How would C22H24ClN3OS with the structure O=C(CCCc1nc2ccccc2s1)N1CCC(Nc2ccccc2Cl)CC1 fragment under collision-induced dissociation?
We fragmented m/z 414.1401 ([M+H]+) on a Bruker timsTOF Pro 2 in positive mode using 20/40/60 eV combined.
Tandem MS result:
[
(414.1409, 25) <C22H25ClN3OS+>
(204.0486, 100) <C11H10NOS+>
(176.0536, 69) <C10H10NS+>
(162.0377, 3) <C9H8NS+>
(148.0221, 8) <C8H6NS+>
(84.0807, 3) <C5H10N+>
]
